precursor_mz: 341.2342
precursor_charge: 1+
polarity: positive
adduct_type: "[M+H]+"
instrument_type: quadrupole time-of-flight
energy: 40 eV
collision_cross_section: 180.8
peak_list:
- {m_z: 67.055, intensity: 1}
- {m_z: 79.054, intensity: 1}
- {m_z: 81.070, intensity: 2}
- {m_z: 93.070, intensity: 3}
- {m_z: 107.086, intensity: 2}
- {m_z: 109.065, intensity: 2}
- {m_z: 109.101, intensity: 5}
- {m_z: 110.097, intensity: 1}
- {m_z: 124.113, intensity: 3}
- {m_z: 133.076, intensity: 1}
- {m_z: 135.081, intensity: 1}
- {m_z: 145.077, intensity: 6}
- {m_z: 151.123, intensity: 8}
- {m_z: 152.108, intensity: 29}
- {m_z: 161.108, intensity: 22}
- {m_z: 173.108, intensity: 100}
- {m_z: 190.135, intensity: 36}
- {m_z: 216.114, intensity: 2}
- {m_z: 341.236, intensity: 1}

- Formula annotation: C20H28N4O
- SMILES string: CCn1c(CCNC(=O)CC2CC3CCC(C2)N3)nc2ccccc21
